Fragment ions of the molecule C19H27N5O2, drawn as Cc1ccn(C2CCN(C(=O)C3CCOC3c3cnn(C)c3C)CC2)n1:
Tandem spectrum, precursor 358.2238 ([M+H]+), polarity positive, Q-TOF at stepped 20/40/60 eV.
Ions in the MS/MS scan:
30-100%: 97.029 [C5H5O2+], 192.114 [C10H14N3O+], 262.156 [C14H20N3O2+] | 5-30%: 83.061 [C4H7N2+], 95.061 [C5H7N2+], 180.103 [C10H14NO2+], 358.225 [C19H28N5O2+] | 0-5%: 67.054 [C5H7+], 82.065 [C5H8N+], 109.076 [C6H9N2+], 166.135 [C9H16N3+], 193.098 [C10H13N2O2+]
